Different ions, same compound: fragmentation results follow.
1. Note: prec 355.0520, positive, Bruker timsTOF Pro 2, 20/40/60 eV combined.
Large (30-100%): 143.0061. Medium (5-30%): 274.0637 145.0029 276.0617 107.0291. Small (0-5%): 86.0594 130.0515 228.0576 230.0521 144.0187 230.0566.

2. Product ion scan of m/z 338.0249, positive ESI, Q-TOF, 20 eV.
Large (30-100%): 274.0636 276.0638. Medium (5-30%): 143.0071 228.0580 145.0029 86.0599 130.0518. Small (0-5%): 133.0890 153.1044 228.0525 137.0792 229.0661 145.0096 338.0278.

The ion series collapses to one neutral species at 337.0182 from 355.0520 as [M+NH4]+, 337.0176 from 338.0249 as [M+H]+.
1. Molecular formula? C12H13ClFNO5S
2. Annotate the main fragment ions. from the [M+H]+ precursor, 143.0071 C7H5ClF+; 130.0518 C5H8NO3+; 86.0599 C4H8NO+
3. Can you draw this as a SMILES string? O=C(O)C1COCCN1S(=O)(=O)Cc1c(F)cccc1Cl
